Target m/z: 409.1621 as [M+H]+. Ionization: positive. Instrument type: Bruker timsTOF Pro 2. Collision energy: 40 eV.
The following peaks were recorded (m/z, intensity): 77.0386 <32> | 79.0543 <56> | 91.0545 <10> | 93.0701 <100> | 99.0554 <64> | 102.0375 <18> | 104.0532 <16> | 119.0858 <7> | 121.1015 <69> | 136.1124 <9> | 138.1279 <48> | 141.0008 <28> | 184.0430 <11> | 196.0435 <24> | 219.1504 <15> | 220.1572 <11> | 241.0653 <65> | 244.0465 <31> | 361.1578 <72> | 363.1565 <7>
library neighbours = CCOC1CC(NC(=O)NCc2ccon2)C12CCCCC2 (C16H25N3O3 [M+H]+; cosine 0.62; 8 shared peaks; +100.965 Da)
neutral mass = 408.1541
formula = C20H28N2O3S2
neutral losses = CH4S (methanethiol) to 361.1578
diagnostic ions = 77.0386 = phenyl
smiles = CSCCC(NS(=O)(=O)c1ccccc1)C(=O)NCC1CC2CC1C1CC21
